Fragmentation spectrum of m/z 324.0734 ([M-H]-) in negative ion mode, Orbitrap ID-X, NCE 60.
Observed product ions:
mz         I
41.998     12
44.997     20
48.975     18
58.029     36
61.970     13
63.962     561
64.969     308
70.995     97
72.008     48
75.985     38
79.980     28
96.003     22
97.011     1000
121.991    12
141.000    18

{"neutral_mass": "325.0806", "precursor_ion": "C15H18NO3S2-", "formula": "C15H19NO3S2", "rdbe": "7", "groups": "alcohol, sulfonamide, benzene ring, thiophene", "smiles": "C(Cc1ccccc1)S(=O)(=O)NCC(O)c1sccc1C"}
